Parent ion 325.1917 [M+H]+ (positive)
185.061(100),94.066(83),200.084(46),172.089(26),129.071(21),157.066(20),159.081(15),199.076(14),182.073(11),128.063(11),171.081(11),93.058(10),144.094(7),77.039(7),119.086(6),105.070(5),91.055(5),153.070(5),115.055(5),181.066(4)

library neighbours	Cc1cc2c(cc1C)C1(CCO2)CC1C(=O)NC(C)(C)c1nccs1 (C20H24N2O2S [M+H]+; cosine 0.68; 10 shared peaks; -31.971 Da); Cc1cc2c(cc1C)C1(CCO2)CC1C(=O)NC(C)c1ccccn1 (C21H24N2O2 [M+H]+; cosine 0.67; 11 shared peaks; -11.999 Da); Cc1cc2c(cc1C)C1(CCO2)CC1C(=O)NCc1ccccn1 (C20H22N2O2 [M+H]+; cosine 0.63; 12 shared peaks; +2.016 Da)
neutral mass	324.1838
candidate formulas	C20H24N2O2 (+2.0 ppm), C14H26F2N2O4 (-5.1 ppm), C15H22F2N6 (-9.2 ppm); 27 CHNOPSFCl formulas within 10 ppm
formula	C20H24N2O2
fragments	200.084 C13H12O2+, 185.061 C12H9O2+, 94.066 C6H8N+
smiles	Cc1cc2c(cc1C)C1(CCO2)CC1C(=O)NCCc1ccc[nH]1
instrument	Bruker timsTOF Pro 2
collision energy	60 eV
ccs	170.8
